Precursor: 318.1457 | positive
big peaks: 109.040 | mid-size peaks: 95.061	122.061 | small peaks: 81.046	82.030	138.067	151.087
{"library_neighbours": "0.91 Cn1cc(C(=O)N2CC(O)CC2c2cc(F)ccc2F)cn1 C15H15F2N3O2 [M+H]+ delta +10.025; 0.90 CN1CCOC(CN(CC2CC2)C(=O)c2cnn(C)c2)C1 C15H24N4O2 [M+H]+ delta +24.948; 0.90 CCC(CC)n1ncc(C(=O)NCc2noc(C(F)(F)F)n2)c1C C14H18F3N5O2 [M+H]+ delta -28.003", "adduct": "[M+H]+", "neutral_mass": "317.1376", "candidate_formulas": "C11H22F3N3O2S (-0.2 ppm), C10H25Cl2N5O2 (-0.3 ppm), C13H20FN3O5 (-0.9 ppm), C16H19N3O4 (+2.7 ppm), C11H25F2N3OS2 (-7.2 ppm); 41 CHNOPSFCl formulas within 10 ppm", "formula": "C16H19N3O4", "precursor_ion": "C16H20N3O4+", "smiles": "CCCn1ncc(C(=O)N2CCc3occc3C2C(=O)O)c1C", "instrument": "Bruker timsTOF Pro 2", "collision_energy": "60 eV", "ccs": "177.2"}
